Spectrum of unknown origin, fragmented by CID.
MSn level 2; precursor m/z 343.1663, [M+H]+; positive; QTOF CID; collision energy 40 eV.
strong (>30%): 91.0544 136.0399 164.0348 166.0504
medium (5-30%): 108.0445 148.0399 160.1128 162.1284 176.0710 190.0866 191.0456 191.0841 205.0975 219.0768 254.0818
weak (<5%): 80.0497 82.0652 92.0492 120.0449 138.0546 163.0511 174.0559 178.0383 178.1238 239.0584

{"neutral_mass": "342.1580", "precursor_ion": "C19H23N2O4+", "fragments": "219.0768 C11H11N2O3+; 166.0504 C8H8NO3+; 164.0348 C8H6NO3+; 136.0399 C7H6NO2+; 91.0544 C7H7+", "formula": "C19H22N2O4", "groups": "carboxylic acid; amide; alcohol; benzene ring; pyridine", "smiles": "Cc1ncc(C(=O)O)cc1C(=O)N(Cc1ccccc1)CC(C)(C)O"}
